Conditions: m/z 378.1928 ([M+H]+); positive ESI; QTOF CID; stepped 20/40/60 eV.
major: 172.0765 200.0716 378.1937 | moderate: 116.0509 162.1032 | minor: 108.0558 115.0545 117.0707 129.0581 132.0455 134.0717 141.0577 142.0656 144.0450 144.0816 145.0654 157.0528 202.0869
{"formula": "C21H23N5O2", "smiles": "COc1ccc2cc(C(=O)NC3CCCN(c4ncccn4)C3)c(C)nc2c1"}
